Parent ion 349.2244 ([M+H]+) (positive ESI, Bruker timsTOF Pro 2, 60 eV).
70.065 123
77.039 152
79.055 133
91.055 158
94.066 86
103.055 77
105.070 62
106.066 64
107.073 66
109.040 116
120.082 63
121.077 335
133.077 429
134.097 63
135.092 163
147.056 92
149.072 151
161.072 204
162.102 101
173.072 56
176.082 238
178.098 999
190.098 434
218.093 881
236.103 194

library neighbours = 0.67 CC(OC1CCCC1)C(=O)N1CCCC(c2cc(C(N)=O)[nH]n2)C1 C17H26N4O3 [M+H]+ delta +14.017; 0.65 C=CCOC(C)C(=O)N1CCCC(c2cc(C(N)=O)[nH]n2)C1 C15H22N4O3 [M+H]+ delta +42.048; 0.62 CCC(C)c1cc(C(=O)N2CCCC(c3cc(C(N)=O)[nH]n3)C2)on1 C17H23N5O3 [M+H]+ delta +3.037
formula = C18H28N4O3
fragments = 218.093 C11H12N3O2+; 190.098 C10H12N3O+; 178.098 C9H12N3O+; 133.077 C8H9N2+; 121.077 C7H9N2+
groups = amide; piperidine; pyrazole
smiles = C(=O)(COC1CCCC(C)C1)N1CCCC(c2cc(C(N)=O)[nH]n2)C1
